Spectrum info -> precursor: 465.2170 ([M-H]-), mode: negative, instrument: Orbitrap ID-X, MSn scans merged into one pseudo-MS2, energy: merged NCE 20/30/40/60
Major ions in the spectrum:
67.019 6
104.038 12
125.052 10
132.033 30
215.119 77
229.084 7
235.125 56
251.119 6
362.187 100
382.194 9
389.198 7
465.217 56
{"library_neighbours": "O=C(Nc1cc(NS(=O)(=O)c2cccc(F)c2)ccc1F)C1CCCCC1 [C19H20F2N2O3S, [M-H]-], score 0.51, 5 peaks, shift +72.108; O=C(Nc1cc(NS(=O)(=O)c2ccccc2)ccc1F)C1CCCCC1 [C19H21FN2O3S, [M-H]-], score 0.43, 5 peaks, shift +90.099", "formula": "C23H27FN8O2", "fragments": "251.119 C16H15N2O-, 235.125 C13H16FN2O-, 229.084 C10H9N6O-, 215.119 C13H15N2O-, 125.052 C6H6FN2-, 67.019 C4H3O-", "rdbe": "14", "smiles": "O=C(Nc1ccc(F)c(NC(=O)C2CCCCC2)c1)C1CCN(c2ccc3nnnn3n2)CC1"}
